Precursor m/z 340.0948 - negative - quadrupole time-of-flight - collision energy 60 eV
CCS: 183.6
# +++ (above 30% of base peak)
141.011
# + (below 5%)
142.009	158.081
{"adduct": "[M-H]-", "neutral_mass": "341.1030", "candidate_formulas": "C7H19ClF3N7OS (+2.4 ppm), C16H20ClNO5 (-2.7 ppm), C14H19ClF3NO3 (+4.5 ppm), C10H12FN9O4 (+7.2 ppm), C7H16ClF4N7O2 (+9.0 ppm); 78 CHNOPSFCl formulas within 10 ppm", "formula": "C16H20ClNO5", "fragments": "141.011 C7H6ClO-", "smiles": "Cc1c(Cl)cccc1OCC(=O)N(CC(=O)O)C1CCOCC1", "name": "2-[2-(3-chloro-2-methylphenoxy)-N-(oxan-4-yl)acetamido]acetic acid"}
